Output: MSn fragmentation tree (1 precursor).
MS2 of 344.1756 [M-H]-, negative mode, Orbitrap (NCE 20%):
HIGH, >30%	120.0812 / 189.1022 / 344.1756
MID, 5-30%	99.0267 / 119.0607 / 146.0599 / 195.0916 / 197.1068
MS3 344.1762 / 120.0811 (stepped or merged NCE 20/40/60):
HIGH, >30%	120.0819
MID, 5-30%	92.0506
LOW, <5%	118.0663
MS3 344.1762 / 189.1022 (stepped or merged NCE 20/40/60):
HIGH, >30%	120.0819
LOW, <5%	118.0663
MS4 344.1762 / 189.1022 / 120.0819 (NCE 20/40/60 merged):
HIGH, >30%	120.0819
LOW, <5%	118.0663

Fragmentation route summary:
C22H22N3O-, minus C14H12N2O gives C8H10N-
C22H22N3O-, minus C11H9N gives C11H13N2O-, minus C3H3NO gives C8H10N-
Write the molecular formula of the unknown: C22H23N3O. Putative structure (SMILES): Cc1ccc(NC(=O)N2CCn3cccc3C2c2ccccc2)cc1C.
